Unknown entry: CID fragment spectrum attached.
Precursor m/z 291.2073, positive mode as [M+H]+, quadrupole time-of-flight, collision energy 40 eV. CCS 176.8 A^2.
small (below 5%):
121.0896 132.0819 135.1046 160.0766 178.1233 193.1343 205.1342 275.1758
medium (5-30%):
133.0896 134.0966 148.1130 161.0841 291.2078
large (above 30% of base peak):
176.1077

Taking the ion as [M+H]+, the neutral mass is 291.2073 - 1.0073 = 290.2000 Da.
Accurate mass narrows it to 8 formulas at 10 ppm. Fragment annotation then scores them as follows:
C10H26N8S -0.3 ppm, 4%
C14H27FN2O3 -1.9 ppm, 1%
C17H26N2O2 +2.1 ppm, 100%
C12H27ClN6 +5.0 ppm, 78%
C10H23FN8O +7.4 ppm, 85%
The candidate C17H26N2O2 wins on explained fragment intensity; error +2.1 ppm, RDBE 6.
Candidate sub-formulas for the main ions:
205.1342 C12H17N2O+, loss of C5H10O
178.1233 C11H16NO+, loss of C6H11NO
176.1077 C11H14NO+, loss of C6H13NO
161.0841 C10H11NO+, loss of C7H16NO
160.0766 C10H10NO+, loss of C7H17NO
148.1130 C10H14N+, loss of C7H13NO2
134.0966 C9H12N+, loss of C8H15NO2
133.0896 C9H11N+, loss of C8H16NO2
132.0819 C9H10N+, loss of C8H17NO2
Annotated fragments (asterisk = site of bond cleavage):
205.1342 *CNC(=O)c1ccc(C(C)C)nc1CC
178.1233 *C(=O)c1ccc(C(C)C)nc1CC
176.1077 *C(=O)c1ccc(C(C)C)nc1CC
148.1130 *c1ccc(C(C)C)nc1CC
The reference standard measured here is 2-ethyl-N-{2-[1-(hydroxymethyl)cyclopropyl]ethyl}-6-(propan-2-yl)pyridine-3-carboxamide, C17H26N2O2, CCc1nc(C(C)C)ccc1C(=O)NCCC1(CO)CC1.
